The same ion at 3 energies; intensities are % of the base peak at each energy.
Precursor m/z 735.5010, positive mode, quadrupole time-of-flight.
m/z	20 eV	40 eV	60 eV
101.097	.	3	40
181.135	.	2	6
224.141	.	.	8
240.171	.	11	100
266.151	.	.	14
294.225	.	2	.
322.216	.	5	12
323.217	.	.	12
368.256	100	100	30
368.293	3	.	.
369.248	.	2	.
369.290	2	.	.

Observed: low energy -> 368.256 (C19H34N3O4+) base peak; high energy -> 240.171 (C12H22N3O2+) base peak.
{"adduct": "[2M+H]+", "formula": "C19H33N3O4", "smiles": "CCCC(OCC)C(=O)N1CCC(C2NC(=O)CCC2NC(C)=O)CC1"}
